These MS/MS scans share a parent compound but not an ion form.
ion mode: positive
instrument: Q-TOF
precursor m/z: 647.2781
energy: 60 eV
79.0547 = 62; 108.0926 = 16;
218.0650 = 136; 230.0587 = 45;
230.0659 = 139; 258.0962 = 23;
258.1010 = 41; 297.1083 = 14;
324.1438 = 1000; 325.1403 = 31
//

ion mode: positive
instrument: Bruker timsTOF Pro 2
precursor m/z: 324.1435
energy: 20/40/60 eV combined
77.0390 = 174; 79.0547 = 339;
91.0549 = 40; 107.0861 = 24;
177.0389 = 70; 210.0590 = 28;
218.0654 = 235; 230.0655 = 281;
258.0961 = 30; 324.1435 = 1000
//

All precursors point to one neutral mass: 323.1354 from 647.2781 as [2M+H]+; 323.1362 from 324.1435 as [M+H]+.
Elemental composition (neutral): C15H16F3N5. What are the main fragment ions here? from the [2M+H]+ precursor, 324.1438 C15H17F3N5+, 230.0659 C8H7F3N5+, 218.0650 C7H7F3N5+, 79.0547 C6H7+. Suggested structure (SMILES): Cc1cc(N2CC3C4CCC(C4)C32)n2nc(C(F)(F)F)nc2n1.
